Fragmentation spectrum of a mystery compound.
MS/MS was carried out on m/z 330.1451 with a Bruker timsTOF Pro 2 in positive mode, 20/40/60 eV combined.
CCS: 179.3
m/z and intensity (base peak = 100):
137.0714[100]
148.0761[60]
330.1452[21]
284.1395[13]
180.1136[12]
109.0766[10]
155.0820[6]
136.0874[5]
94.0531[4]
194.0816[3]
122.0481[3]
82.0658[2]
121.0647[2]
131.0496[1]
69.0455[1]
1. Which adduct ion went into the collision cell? [M+H]+
2. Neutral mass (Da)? 329.1376
3. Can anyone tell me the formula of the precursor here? C17H20N3O4+
4. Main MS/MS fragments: 284.1395 C16H18N3O2+; 180.1136 C9H14N3O+; 148.0761 C9H10NO+; 137.0714 C7H9N2O+; 109.0766 C6H9N2+
5. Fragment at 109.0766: C6H9N2+
6. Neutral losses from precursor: CH2O2 (formic acid (or H2O + CO)) to 284.1395
7. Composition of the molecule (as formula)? C17H19N3O4
8. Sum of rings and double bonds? 10
9. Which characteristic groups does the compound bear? carboxylic acid, amide, benzene ring, imidazole
10. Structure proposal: CC(C)c1nc(C(=O)N2CCOc3ccccc3C2C(=O)O)c[nH]1
